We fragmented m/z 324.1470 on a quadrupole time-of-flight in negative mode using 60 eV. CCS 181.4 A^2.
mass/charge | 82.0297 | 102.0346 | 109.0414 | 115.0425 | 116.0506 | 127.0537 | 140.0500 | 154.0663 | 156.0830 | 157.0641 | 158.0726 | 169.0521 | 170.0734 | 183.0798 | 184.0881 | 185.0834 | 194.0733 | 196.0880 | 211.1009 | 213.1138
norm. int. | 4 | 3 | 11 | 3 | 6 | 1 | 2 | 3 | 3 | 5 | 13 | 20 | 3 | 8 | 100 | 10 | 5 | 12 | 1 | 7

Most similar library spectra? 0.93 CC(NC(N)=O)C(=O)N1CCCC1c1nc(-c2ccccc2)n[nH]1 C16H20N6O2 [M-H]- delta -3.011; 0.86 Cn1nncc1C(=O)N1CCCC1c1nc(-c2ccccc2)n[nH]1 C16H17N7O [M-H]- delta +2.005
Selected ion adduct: [M-H]-
Molecule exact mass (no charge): 325.1539
Candidate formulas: C17H19N5O2 (+1.2 ppm), C13H24FNO7 (+1.8 ppm), C16H24ClN3O2 (-4.4 ppm); 30 CHNOPSFCl formulas within 10 ppm
Identify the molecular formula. C17H19N5O2
Assign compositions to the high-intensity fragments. 184.0881 C11H10N3-, 169.0521 C9H5N4-, 158.0726 C9H8N3-
What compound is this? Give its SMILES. O=C1CCC(C(=O)N2CCCC2c2nc(-c3ccccc3)n[nH]2)N1
What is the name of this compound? 5-[2-(3-phenyl-1H-1,2,4-triazol-5-yl)pyrrolidine-1-carbonyl]pyrrolidin-2-one
